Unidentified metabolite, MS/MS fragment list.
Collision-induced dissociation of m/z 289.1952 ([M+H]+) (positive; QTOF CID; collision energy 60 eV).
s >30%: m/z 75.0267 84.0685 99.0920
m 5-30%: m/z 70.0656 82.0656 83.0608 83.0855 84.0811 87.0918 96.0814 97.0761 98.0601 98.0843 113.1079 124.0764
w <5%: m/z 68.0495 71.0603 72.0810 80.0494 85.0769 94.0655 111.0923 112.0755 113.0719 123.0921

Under [M+H]+, neutral M equals 289.1952 - 1.0073 = 288.1879 Da.
My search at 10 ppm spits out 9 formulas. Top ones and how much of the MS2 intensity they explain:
C22H24 +0.4 ppm, 2%
C12H22F2N6 +1.8 ppm, 77%
C9H23F3N6O -2.2 ppm, 3%
C14H28N2O2S +2.7 ppm, 100%
The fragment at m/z 75.0267 argues against C12H22F2N6, since only C14H28N2O2S gives a fit, namely C3H7S+.
best_formula=C14H28N2O2S ppm_error=+2.7 rdbe=2
Assign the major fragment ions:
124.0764 C7H10NO+, loss of C7H19NOS
113.1079 C6H13N2+, loss of C8H16O2S
99.0920 C5H11N2+, loss of C9H18O2S
98.0601 C5H8NO+, loss of C9H21NOS
84.0811 C5H10N+, loss of C9H19NO2S
84.0685 C4H8N2+, loss of C10H21O2S
82.0656 C5H8N+, loss of C9H21NO2S
75.0267 C3H7S+, loss of C11H22N2O2
70.0656 C4H8N+, loss of C10H21NO2S
Likely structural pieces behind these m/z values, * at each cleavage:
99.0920 *CN1CCN(*)CC1
84.0685 *N1CCN(*)CC1
75.0267 *CCSC
All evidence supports C14H28N2O2S with the connectivity CSCCC(=O)N1CCN(CC(O)C(C)(C)C)CC1.
